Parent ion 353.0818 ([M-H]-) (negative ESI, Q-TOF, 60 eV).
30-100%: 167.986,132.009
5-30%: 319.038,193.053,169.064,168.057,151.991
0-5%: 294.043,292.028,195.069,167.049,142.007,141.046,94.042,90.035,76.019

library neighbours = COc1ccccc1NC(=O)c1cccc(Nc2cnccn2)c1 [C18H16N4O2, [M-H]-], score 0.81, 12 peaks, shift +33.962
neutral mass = 354.0884
candidate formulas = C18H15ClN4O2 (+2.0 ppm), C16H20ClN2O3P (-2.6 ppm), C16H11F5N4 (-3.7 ppm), C16H16F6S (+3.9 ppm), C13H23ClF4S2 (+7.0 ppm); 127 CHNOPSFCl formulas within 10 ppm
formula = C18H15ClN4O2
rdbe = 13
smiles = COc1cc(Cl)ccc1NC(=O)c1cccc(Nc2cnccn2)c1
